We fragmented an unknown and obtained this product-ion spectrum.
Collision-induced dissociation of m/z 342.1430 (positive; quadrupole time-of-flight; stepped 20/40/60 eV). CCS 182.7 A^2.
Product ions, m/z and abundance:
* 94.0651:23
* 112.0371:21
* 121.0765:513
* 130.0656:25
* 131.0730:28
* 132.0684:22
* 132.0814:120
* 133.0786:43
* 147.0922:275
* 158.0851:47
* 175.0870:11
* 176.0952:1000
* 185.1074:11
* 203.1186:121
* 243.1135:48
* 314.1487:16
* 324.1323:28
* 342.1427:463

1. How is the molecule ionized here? [M+H]+
2. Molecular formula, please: C16H18F3N3O2
3. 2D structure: O=C1CCCc2cc(NC3CCN(CC(F)(F)F)C3=O)ccc2N1
